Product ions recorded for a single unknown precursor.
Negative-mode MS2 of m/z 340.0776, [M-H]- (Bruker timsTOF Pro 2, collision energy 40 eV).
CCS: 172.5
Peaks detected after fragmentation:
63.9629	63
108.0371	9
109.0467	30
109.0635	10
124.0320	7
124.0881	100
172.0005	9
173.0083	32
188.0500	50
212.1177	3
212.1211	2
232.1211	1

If [M-H]- is correct, the neutral compound is 340.0776 + 1.0073 = 341.0849 Da.
Taking C14H16FN3O4S from the 84 candidates at 10 ppm (+0.9 ppm error, RDBE 8).
Which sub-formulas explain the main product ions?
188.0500 C6H10N3O2S-, loss of C8H5FO2
173.0083 C7H6FO2S-, loss of C7H9N3O2
124.0881 C6H10N3-, loss of C8H5FO4S
109.0467 C7H6F-, loss of C7H9N3O4S
63.9629 O2S-, loss of C14H15FN3O2
These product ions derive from CCc1nn(C)cc1NS(=O)(=O)c1cc(F)c(C)c(C(=O)O)c1, molecular formula C14H16FN3O4S.
